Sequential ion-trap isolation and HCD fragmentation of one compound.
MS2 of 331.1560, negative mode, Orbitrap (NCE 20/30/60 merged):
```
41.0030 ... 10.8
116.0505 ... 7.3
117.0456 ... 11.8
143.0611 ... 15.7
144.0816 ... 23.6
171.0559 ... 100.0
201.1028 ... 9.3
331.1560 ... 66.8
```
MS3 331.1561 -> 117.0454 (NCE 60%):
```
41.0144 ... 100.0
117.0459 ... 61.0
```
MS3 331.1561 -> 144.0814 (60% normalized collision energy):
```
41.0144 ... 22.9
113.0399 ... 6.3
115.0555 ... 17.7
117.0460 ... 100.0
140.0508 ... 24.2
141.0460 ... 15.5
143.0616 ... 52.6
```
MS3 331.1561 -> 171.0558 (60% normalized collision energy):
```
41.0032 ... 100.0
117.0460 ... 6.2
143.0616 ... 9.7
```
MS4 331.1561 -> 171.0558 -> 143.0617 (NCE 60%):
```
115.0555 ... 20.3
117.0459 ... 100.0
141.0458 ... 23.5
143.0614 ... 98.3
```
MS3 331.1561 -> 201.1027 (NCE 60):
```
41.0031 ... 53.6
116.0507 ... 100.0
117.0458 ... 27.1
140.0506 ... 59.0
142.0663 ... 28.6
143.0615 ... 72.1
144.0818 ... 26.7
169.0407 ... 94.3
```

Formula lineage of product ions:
C20H19N4O- -(C13H14N2O)-> C7H5N2-
C20H19N4O- -(C10H9N3O)-> C10H10N-
C20H19N4O- -(C10H12N2)-> C10H7N2O- -(CO)-> C9H7N2-
C20H19N4O- -(C8H6N2)-> C12H13N2O-
{"adduct": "[M-H]-", "formula": "C20H20N4O", "smiles": "CC(c1cccc(C#N)c1)N(C)C(=O)CCc1[nH]nc2ccccc12", "name": "N-[1-(3-cyanophenyl)ethyl]-3-(1H-indazol-3-yl)-N-methylpropanamide"}
